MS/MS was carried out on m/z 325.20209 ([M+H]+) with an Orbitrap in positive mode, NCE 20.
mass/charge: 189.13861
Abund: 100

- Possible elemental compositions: C19H24N4O (-0.6 ppm), C9H22F2N10O (+0.6 ppm), C19H32S2 (+0.8 ppm), C16H25FN4O2 (-4.1 ppm), C12H21FN10 (+4.1 ppm); 12 CHNOPSFCl formulas within 5 ppm
- Top-ranked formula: C19H24N4O
- Elucidated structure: c1ccc(CN2CCC(COc3ccc(C4CC4)nn3)CC2)nc1
